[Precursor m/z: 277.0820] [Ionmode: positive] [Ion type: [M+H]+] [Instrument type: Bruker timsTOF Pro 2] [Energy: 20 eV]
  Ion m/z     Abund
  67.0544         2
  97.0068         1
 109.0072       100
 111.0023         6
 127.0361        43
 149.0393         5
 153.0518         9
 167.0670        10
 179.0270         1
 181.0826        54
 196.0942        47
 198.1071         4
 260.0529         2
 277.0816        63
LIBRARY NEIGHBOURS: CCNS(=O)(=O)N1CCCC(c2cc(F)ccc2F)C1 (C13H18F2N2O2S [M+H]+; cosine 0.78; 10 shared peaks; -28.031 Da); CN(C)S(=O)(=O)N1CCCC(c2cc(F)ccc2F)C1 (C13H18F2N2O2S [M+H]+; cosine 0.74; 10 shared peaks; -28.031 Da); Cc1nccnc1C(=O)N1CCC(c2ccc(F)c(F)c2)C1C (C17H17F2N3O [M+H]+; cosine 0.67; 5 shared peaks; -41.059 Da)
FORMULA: C11H14F2N2O2S
GROUPS: sulfonamide; benzene ring; piperidine; aryl fluoride
SMILES: NS(=O)(=O)N1CCCC(c2cc(F)ccc2F)C1
